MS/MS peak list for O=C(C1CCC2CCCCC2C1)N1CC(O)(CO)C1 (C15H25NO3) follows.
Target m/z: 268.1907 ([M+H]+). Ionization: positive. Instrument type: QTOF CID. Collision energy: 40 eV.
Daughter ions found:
**mid (5-30%)** 67.055 [C5H7+] 79.054 [C6H7+] 104.070 [C4H10NO2+] 135.118 [C10H15+] 137.133 [C10H17+]
**high (above 30% of base peak)** 81.070 [C6H9+] 95.086 [C7H11+] 268.191 [C15H26NO3+]
CCS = 168.2
